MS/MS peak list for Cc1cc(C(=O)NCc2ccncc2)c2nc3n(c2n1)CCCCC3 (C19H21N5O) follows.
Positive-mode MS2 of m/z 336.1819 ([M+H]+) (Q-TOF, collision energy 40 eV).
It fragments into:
92.0501 8 C6H6N+
200.1187 100 C12H14N3+
228.1138 64 C13H14N3O+
246.1240 3
318.1725 21 C19H20N5+
Collision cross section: 188.0
